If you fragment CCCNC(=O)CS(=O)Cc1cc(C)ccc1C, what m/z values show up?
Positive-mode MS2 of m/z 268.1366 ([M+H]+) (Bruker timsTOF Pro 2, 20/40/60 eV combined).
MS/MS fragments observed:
strong (>30%): 119.0858 [C9H11+]
medium (5-30%): 77.0390 [C6H5+] 91.0544 [C7H7+] 103.0542 [C8H7+] 117.0701 [C9H9+]
weak (<5%): 104.0632 [C8H8+]
CCS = 235.6
